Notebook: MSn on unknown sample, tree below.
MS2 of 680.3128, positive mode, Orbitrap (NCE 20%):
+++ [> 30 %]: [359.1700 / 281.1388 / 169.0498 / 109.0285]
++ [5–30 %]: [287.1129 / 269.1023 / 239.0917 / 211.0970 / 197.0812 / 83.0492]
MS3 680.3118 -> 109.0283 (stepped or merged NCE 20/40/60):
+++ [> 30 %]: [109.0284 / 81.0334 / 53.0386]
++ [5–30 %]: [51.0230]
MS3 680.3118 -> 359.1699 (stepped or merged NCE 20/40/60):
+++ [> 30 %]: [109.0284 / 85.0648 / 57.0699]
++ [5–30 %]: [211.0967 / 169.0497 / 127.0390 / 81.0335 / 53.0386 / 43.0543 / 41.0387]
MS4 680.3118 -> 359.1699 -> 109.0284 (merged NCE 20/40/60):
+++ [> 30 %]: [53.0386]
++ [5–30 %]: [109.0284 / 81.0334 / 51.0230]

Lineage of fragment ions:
C30H50NO16+ -(C24H45NO14)-> C6H5O2+
C30H50NO16+ -(C13H23NO8)-> C17H27O8+ -(C11H22O6)-> C6H5O2+
adduct: [M+NH4]+
formula: C30H46O16
class: Lipids and lipid-like molecules / Saccharolipids
smiles: C1(O)C(OC(C)=O)C(COC(=O)C(C)C)OC1(COC(=O)CC(C)C)OC1OC(COC(C)=O)C(O)C(O)C1OC(=O)C(C)=CC
